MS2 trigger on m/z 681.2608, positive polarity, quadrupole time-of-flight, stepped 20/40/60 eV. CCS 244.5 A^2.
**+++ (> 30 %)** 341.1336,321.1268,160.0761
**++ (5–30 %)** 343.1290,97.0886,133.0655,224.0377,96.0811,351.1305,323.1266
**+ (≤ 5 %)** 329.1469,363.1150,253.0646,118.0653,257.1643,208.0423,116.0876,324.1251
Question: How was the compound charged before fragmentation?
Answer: [2M+H]+
Question: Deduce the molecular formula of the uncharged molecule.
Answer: C16H21FN2O3S
Question: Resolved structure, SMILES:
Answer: CC(=O)N1CCc2ccc(S(=O)(=O)N3CCCC(C)(F)C3)cc21
